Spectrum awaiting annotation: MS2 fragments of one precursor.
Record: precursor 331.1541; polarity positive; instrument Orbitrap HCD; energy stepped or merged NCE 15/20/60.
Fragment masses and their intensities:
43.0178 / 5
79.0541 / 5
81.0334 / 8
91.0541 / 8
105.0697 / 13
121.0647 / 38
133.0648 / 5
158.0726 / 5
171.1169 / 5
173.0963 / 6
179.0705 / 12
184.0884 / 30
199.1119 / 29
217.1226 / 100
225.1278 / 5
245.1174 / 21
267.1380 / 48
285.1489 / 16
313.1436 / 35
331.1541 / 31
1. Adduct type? [M+H]+
2. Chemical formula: C19H22O5
3. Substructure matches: lactone; ketone; alcohol; furan
4. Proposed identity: 5'-(furan-3-yl)-4a-hydroxy-4,7-dimethylspiro[5,6,7,8a-tetrahydro-1H-naphthalene-8,3'-oxolane]-2,2'-dione
5. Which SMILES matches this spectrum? CC1=CC(=O)CC2C1(O)CCC(C)C21CC(c2ccoc2)OC1=O
6. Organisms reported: Croton schiedeanus
